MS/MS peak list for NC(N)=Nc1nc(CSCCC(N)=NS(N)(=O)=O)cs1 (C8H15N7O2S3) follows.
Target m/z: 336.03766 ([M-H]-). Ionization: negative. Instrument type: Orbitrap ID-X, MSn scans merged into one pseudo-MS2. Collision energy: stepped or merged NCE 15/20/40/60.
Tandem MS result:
57.97533:8 63.96215:7 77.96520:25 78.97306:27 94.99175:100 111.00181:6 148.01793:34 187.01093:13
